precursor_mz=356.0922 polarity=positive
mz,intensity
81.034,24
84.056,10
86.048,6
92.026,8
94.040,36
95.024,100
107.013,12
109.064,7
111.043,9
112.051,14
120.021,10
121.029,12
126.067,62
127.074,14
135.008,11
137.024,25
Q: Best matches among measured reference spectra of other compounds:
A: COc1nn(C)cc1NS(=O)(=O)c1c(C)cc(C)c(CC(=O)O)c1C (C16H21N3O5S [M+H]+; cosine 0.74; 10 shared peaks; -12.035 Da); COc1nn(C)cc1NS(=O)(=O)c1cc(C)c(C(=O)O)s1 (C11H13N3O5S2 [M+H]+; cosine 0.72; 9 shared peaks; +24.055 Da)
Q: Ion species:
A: [M+H]+
Q: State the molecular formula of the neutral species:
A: C14H17N3O6S
Q: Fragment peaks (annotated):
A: 126.067 C5H8N3O+, 95.024 C4H3N2O+, 94.040 C4H4N3+
Q: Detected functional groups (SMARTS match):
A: carboxylic acid; methoxy; sulfonamide; benzene ring; pyrazole
Q: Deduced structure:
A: CCOc1ccc(S(=O)(=O)Nc2cn(C)nc2OC)cc1C(=O)O
Q: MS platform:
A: Bruker timsTOF Pro 2
Q: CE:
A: 60 eV
Q: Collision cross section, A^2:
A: 175.4
